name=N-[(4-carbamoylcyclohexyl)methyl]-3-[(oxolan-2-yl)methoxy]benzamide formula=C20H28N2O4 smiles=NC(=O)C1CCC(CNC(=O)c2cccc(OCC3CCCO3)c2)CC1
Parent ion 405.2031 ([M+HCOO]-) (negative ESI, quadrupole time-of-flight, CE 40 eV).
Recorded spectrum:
30-100%: 275.142, 359.197. 5-30%: 177.094, 220.099. 0-5%: 360.196.
Collision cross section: 199.1
